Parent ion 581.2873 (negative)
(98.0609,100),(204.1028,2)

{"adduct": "[2M-H]-", "formula": "C16H21NO4", "fragments": "98.0609 C5H8NO-", "name": "4-(4-{[(2-methylcyclopropyl)formamido]methyl}phenoxy)butanoic acid", "smiles": "CC1CC1C(=O)NCc1ccc(OCCCC(=O)O)cc1", "instrument": "Bruker timsTOF Pro 2", "collision_energy": "60 eV", "ccs": "254.7"}
